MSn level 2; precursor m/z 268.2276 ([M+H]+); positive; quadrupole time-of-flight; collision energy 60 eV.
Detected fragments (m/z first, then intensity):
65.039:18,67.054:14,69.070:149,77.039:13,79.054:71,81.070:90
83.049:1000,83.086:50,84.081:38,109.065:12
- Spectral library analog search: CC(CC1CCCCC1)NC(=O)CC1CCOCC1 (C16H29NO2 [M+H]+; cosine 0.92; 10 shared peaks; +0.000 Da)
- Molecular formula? C16H29NO2
- Label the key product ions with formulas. 84.081 C5H10N+; 83.086 C6H11+; 83.049 C5H7O+; 81.070 C6H9+; 79.054 C6H7+; 69.070 C5H9+
- Which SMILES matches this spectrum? C1COCCC1CC(=O)NC1CCC(C)(C)CC1C
